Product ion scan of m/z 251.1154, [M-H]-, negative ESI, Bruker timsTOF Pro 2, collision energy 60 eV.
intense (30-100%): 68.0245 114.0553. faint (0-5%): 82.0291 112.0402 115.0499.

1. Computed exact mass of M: 252.1222
2. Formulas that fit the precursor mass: C11H16N4O3 (+1.7 ppm), C10H21ClN2O3 (-5.5 ppm), C10H20O7 (+7.0 ppm); 11 CHNOPSFCl formulas within 10 ppm
3. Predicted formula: C11H16N4O3
4. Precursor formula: C11H15N4O3-
5. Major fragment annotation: 114.0553 C5H8NO2-; 112.0402 C5H6NO2-; 68.0245 C2H2N3-
6. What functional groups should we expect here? carboxylic acid; amide; pyrrolidine
7. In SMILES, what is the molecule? O=C(O)C1CCCN1C(=O)CCCn1cncn1
